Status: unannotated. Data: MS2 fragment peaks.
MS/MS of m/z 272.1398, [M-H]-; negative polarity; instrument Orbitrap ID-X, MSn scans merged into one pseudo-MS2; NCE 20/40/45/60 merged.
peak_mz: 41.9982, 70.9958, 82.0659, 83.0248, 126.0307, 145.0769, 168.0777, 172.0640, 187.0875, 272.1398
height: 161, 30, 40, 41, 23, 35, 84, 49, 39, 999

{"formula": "C15H19N3O2", "smiles": "CC(Nc1cc(=O)n(C(C)C)c(=O)[nH]1)c1ccccc1", "name": "Mavacamten"}
